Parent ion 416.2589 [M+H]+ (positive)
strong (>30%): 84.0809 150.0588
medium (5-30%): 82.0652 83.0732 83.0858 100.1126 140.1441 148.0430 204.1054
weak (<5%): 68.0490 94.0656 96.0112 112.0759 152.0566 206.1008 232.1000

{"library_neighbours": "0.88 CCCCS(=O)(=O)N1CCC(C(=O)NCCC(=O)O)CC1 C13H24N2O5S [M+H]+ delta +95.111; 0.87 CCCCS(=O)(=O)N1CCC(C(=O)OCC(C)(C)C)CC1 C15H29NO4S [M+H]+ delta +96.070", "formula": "C20H37N3O4S", "diagnostic_ions": "84.0809 = tetrahydropyridinium (piperidine type)", "groups": "amide, sulfonamide, piperidine", "smiles": "CCCCS(=O)(=O)N1CCC(C(=O)NC(C)(C)C(=O)NCC2CCCC2)CC1", "instrument": "Bruker timsTOF Pro 2", "collision_energy": "60 eV", "ccs": "200.3"}
